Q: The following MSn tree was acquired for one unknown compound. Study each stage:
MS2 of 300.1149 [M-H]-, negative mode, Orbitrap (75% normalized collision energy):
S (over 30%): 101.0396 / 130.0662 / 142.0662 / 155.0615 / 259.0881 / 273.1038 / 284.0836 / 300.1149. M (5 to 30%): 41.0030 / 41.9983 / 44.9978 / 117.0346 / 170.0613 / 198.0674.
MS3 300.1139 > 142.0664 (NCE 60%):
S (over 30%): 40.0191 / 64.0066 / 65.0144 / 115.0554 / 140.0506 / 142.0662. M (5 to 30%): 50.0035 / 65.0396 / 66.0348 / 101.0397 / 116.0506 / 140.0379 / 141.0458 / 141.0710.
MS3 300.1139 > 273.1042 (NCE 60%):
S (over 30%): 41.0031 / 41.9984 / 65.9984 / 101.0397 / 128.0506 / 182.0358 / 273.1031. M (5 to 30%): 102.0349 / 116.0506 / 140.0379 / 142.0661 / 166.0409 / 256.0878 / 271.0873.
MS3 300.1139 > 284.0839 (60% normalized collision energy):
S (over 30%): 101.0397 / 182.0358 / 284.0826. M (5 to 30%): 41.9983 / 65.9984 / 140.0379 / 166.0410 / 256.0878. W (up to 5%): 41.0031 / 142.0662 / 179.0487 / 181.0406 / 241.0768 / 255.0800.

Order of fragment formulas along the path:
C19H14N3O- -(CHN)-> C18H13N2O-
C19H14N3O- -(CH4)-> C18H10N3O-
{"formula": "C19H15N3O", "smiles": "Cc1[nH]n2c(=O)cc(-c3ccccc3)nc2c1-c1ccccc1"}
